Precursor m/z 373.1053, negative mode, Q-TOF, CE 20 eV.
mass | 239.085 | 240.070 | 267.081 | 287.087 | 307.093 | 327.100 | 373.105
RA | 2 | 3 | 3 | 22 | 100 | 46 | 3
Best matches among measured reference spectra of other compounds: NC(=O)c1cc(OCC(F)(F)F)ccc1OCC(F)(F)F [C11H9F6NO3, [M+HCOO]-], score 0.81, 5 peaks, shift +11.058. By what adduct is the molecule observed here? [M+HCOO]-. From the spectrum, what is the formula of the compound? C12H19F3N2O3S. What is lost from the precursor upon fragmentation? CH2O2 (formic acid from the adduct) to 327.100. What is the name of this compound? N-[1-(cyclopropanesulfonyl)piperidin-4-yl]-4,4,4-trifluorobutanamide. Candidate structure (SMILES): O=C(CCC(F)(F)F)NC1CCN(S(=O)(=O)C2CC2)CC1.
